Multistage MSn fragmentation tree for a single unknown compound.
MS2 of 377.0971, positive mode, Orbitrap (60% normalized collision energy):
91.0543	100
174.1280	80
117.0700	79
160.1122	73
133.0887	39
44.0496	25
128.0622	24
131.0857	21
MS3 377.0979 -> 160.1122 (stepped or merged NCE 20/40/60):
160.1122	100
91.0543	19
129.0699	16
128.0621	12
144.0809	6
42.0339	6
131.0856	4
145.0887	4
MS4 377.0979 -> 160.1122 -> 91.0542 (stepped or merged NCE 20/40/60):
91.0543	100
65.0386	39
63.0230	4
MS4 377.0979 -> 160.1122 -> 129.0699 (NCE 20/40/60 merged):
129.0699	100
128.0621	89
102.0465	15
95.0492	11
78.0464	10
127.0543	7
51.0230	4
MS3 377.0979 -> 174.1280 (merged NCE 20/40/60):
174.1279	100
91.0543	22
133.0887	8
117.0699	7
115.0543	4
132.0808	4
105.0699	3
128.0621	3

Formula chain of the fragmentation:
C17H22BrN4O+ -(C6H8BrN3O)-> C11H14N+ -(C4H7N)-> C7H7+
C17H22BrN4O+ -(C6H8BrN3O)-> C11H14N+ -(CH5N)-> C10H9+
C17H22BrN4O+ -(C5H6BrN3O)-> C12H16N+
adduct	[M+H]+
formula	C17H21BrN4O
smiles	CN1CC(Nc2cnn(C)c(=O)c2Br)CC(c2ccccc2)C1
